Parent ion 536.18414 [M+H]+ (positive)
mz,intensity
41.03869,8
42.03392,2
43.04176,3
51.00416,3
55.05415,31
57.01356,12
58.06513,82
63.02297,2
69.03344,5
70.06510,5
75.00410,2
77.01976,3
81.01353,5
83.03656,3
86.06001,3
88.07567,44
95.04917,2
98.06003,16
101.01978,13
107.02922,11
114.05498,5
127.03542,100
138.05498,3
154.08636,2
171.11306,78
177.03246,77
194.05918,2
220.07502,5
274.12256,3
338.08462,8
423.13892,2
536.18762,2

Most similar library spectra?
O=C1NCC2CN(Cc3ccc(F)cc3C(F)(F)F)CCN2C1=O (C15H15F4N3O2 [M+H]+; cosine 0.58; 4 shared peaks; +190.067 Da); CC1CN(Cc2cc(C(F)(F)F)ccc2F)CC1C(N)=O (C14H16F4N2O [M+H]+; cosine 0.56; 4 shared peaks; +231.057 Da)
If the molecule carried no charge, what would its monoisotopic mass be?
535.1764
Candidate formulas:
C23H29F4N3O5S (+0.9 ppm), C20H30F5N3O6S (-1.3 ppm), C22H34ClF4NO5S (-2.6 ppm), C26H34NO7PS (-4.7 ppm); 224 CHNOPSFCl formulas within 5 ppm
Candidate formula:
C23H29F4N3O5S
Which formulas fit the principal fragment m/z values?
177.03246 C8H5F4+, 171.11306 C8H15N2O2+, 88.07567 C4H10NO+, 58.06513 C3H8N+, 55.05415 C4H7+
Anyone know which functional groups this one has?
amide, sulfone, ketone, secondary amine, benzene ring, trifluoromethyl, aryl fluoride
In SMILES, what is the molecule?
CCC(NC(=O)C(CS(=O)(=O)CC1CC1)NC(c1ccc(F)cc1)C(F)(F)F)C(=O)C(=O)NC1CC1
Instrument:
Orbitrap ID-X, MSn scans merged into one pseudo-MS2
Energy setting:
stepped or merged NCE 20/30/40/60
